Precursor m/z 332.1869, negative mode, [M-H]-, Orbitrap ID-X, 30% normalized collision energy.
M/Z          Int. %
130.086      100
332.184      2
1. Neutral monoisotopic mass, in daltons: 333.1940
2. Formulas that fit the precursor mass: C19H27NO4 (+0.5 ppm), C9H25F2N7O4 (+1.7 ppm), C16H28FNO5 (-2.9 ppm); 11 CHNOPSFCl formulas within 5 ppm
3. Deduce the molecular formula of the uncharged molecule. C19H27NO4
4. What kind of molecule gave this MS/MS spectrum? Organic acids and derivatives > Carboxylic acids and derivatives
5. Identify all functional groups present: carboxylic acid, amide, benzene ring
6. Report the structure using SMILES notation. CC(C)CC(NC(=O)Cc1ccc2c(c1)CCC(C)(C)O2)C(=O)O
